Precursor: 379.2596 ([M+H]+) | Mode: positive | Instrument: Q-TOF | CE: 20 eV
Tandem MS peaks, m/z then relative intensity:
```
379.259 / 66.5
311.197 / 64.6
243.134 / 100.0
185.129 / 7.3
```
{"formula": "C21H34N2O4", "smiles": "O=C(COC1CCCC1)N1CC2CCCN(C(=O)COC3CCCC3)C2C1"}
